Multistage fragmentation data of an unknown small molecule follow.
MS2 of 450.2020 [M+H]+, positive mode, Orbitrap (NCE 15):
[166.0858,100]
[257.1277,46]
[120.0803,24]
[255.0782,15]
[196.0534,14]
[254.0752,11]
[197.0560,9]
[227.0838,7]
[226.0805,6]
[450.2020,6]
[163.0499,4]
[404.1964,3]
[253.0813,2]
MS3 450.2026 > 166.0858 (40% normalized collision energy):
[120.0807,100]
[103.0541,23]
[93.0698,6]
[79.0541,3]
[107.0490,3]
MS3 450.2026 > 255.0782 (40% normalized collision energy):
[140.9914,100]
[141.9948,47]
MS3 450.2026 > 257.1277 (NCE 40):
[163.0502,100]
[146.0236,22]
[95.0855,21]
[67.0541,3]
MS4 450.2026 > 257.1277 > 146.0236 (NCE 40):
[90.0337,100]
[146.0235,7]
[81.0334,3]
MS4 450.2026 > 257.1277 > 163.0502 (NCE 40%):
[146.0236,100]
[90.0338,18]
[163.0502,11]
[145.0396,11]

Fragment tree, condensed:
C25H28N3O5+ -(C16H16N2O3)-> C9H12NO2+
C25H28N3O5+ -(C11H17NO2)-> C14H11N2O3+
C25H28N3O5+ -(C10H11NO3)-> C15H17N2O2+ -(C7H13N)-> C8H4NO2+
C25H28N3O5+ -(C10H11NO3)-> C15H17N2O2+ -(C7H10)-> C8H7N2O2+
{"formula": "C25H27N3O5", "smiles": "O=C(NC(Cc1ccccc1)C(=O)O)C1CCC(Cn2c(=O)[nH]c3ccccc3c2=O)CC1"}
